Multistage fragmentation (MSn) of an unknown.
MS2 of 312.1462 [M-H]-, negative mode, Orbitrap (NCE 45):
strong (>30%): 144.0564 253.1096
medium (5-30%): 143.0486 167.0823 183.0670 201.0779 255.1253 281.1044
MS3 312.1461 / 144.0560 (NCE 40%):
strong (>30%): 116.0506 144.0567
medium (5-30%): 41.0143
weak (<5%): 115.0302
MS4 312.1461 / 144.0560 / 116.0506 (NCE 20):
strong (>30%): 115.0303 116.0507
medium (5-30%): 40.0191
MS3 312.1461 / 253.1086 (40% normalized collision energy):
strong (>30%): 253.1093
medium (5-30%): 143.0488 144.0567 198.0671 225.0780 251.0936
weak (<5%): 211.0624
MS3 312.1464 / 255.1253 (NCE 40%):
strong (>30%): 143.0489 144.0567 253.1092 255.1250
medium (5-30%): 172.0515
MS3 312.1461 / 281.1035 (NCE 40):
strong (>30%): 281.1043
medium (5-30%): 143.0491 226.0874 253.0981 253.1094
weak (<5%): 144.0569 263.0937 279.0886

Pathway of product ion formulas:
C16H18N5O2-, minus C8H12N2O2 gives C8H6N3-, minus N2 gives C8H6N-
C16H18N5O2-, minus C2H5NO gives C14H13N4O-
C16H18N5O2-, minus C2H3NO gives C14H15N4O-
C16H18N5O2-, minus CH5N gives C15H13N4O2-
Identify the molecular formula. C16H19N5O2
Suggested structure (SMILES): CNC(=O)C1CCCCN1C(=O)c1cccc(-c2ncn[nH]2)c1
